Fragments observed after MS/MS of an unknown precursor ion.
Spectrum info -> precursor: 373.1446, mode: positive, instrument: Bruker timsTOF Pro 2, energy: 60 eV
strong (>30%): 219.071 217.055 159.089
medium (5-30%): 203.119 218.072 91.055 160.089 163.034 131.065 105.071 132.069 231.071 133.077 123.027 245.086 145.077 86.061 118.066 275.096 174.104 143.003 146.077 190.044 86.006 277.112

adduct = [M+H]+
formula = C17H20N6O2S
smiles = Cc1nc(CSc2nnc(N3CCOCC3)n2-c2ccccc2C)no1
name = 4-(5-{[(5-methyl-1,2,4-oxadiazol-3-yl)methyl]sulfanyl}-4-(2-methylphenyl)-4H-1,2,4-triazol-3-yl)morpholine
